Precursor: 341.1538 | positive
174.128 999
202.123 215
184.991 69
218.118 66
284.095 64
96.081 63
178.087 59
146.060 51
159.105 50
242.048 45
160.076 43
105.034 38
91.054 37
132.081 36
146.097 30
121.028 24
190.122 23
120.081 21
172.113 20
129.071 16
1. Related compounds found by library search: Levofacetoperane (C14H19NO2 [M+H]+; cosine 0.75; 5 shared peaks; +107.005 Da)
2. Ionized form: [M+H]+
3. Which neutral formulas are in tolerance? C16H24N2O4S (+2.5 ppm), C21H21FO3 (-2.8 ppm), C12H24N2O9 (-4.9 ppm), C16H21FN2O5 (+9.0 ppm); 59 CHNOPSFCl formulas within 10 ppm
4. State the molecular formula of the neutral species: C16H24N2O4S
5. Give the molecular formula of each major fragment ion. 284.095 C13H18NO4S+; 202.123 C13H16NO+; 174.128 C12H16N+; 146.060 C9H8NO+; 96.081 C6H10N+
6. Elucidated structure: CC(O)CNS(=O)(=O)c1ccc(C(=O)N2CCCCCC2)cc1
7. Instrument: Bruker timsTOF Pro 2
8. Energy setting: 40 eV
9. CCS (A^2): 187.4
